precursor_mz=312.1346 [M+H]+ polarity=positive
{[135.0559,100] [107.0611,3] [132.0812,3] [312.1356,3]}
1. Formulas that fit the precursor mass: C8H19FN7O3P (+0.7 ppm), C17H17N3O3 (+1.1 ppm), C10H17N9OS (-1.1 ppm); 37 CHNOPSFCl formulas within 10 ppm
2. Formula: C17H17N3O3
3. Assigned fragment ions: 135.0559 C7H7N2O+, 107.0611 C6H7N2+
4. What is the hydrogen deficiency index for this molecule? 11
5. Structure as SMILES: O=C(O)C1c2ccccc2CCN1C(=O)CCc1ccncn1
6. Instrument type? Bruker timsTOF Pro 2
7. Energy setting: 20 eV
8. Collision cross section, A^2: 244.8
